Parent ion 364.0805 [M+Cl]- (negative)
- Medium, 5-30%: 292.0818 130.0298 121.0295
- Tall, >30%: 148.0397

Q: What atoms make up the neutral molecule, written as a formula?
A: C14H19NO8
Q: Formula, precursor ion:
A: C14H19ClNO8-
Q: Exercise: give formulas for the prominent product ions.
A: 292.0818 C14H14NO6-; 148.0397 C8H6NO2-; 130.0298 C8H4NO-; 121.0295 C7H5O2-
Q: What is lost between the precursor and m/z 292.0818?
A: ClH5O2
Q: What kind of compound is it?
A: Organic oxygen compounds / Organooxygen compounds
Q: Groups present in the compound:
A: alcohol; nitrile; glycoside
Q: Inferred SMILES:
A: N#CC=C1C=CC(O)C(O)C1OC1OC(CO)C(O)C(O)C1O
Q: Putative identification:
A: Lithospermoside
Q: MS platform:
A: Orbitrap ID-X, MSn scans merged into one pseudo-MS2
Q: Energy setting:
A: merged NCE 20/30/40/60
